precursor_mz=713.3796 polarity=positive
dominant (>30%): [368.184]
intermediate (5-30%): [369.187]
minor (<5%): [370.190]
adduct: [2M+Na]+
formula: C20H27NO4
instrument: Bruker timsTOF Pro 2
collision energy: 40 eV
ccs: 255.7
